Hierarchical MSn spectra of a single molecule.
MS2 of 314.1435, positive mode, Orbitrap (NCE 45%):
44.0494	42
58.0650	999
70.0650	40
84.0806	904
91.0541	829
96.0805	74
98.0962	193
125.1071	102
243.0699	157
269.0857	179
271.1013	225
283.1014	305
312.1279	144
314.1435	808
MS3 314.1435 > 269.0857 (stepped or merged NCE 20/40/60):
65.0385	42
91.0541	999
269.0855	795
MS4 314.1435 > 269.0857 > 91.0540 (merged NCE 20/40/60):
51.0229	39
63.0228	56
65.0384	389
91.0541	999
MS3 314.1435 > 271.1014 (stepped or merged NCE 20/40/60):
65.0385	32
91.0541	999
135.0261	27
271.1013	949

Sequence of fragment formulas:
C16H20N5S+ -(C2H7N)-> C14H13N4S+ -(C7H6N4S)-> C7H7+
C16H20N5S+ -(C2H5N)-> C14H15N4S+
Q: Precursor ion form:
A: [M+H]+
Q: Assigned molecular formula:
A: C16H19N5S
Q: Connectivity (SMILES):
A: CN1CCCC(c2nnc3sc(Cc4ccccc4)nn23)C1
